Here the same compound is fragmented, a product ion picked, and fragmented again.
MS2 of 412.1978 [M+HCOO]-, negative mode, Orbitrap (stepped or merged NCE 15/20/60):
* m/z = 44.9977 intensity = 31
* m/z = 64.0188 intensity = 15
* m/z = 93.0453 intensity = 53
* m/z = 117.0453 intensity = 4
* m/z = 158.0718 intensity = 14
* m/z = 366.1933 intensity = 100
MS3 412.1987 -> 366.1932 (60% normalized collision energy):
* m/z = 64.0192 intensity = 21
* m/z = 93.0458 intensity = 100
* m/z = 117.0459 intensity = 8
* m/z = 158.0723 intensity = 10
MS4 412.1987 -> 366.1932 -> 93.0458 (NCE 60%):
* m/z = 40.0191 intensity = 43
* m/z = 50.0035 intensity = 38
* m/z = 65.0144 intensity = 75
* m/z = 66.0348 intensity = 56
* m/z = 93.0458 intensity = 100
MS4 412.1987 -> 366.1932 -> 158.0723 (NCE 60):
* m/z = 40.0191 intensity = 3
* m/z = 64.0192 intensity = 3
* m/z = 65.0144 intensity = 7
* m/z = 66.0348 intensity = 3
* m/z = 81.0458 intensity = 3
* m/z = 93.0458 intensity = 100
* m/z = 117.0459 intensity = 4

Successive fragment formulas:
C21H26N5O4- -(CH2O2)-> C20H24N5O2- -(C15H19N3O2)-> C5H5N2-
C21H26N5O4- -(CH2O2)-> C20H24N5O2- -(C11H16N2O2)-> C9H8N3-
formula: C20H25N5O2
smiles: Cc1c(C(=O)NC2CCN(C(=O)C3CC3)CC2C)cnn1-c1ccncc1
